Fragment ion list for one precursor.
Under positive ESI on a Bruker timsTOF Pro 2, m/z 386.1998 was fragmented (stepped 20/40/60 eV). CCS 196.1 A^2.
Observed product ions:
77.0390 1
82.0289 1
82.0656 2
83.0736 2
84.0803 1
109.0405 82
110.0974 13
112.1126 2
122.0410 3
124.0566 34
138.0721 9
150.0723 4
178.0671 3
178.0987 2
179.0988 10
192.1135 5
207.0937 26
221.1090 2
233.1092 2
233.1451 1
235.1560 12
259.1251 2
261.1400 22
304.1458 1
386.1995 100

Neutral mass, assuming [M+H]+: 386.1998 - 1.0073 = 385.1925 Da.
Exam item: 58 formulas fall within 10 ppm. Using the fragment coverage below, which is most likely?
C17H25F2N5O3 -0.1 ppm, 97%
C18H29FN3O3P -1.4 ppm, 83%
C20H24FN5O2 +2.9 ppm, 98%
C15H25ClFN9 +5.1 ppm, 86%
C17H28FN5O2S -5.8 ppm, 97%
Taking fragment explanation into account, C20H24FN5O2 ranks highest (+2.9 ppm; RDBE 11).
My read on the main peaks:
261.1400 C15H18FN2O+, loss of C5H7N3O
207.0937 C11H12FN2O+, loss of C9H13N3O
179.0988 C10H12FN2+, loss of C10H13N3O2
124.0566 C7H7FN+, loss of C13H18N4O2
110.0974 C7H12N+, loss of C13H13FN4O2
ID: Cn1cc(C(=O)NC2CCN(C3CCN(c4ccccc4F)C3=O)CC2)cn1  FORMULA: C20H24FN5O2
Other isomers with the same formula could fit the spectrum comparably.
